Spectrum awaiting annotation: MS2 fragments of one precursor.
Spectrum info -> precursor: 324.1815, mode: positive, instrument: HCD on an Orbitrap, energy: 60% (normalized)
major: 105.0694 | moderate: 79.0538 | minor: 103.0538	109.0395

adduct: [M+H]+
neutral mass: 323.1746
precursor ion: C18H22N5O+
fragments: 105.0694 C8H9+, 103.0538 C8H7+, 79.0538 C6H7+
formula: C18H21N5O
rdbe: 11
groups: amide; benzene ring; pyrazole
smiles: Cc1ccccc1Cn1nc(C)c(NC(=O)c2ccn(C)n2)c1C
